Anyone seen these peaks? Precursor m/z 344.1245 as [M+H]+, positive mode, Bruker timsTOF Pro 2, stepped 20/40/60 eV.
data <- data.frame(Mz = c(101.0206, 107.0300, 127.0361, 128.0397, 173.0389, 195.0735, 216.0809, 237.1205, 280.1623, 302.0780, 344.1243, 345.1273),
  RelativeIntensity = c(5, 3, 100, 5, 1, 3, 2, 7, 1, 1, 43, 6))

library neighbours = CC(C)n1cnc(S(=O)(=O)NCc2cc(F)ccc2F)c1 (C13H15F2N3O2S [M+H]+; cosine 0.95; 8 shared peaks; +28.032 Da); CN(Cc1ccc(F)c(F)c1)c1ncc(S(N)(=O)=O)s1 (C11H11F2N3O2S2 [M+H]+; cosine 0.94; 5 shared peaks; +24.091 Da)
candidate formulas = C15H19F2N3O2S (+1.8 ppm), C20H16F3NO (-3.4 ppm), C12H21Cl2F2N5 (+8.8 ppm); 69 CHNOPSFCl formulas within 10 ppm
formula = C15H19F2N3O2S
fragments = 127.0361 C7H5F2+
smiles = CCN(Cc1ccc(F)c(F)c1)S(=O)(=O)c1cn(C(C)C)cn1
name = N-[(3,4-difluorophenyl)methyl]-N-ethyl-1-(propan-2-yl)-1H-imidazole-4-sulfonamide
